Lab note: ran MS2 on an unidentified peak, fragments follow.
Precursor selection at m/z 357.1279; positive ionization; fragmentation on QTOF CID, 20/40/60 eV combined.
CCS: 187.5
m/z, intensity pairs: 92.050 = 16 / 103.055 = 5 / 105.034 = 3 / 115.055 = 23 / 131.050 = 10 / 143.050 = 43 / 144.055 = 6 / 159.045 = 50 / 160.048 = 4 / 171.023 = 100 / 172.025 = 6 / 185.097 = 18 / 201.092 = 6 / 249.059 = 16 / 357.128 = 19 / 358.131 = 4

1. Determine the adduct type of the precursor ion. [M+H]+
2. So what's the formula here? C19H20N2O3S
3. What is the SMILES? CCCOc1ccc(S(=O)(=O)NCc2ccccn2)c2ccccc12
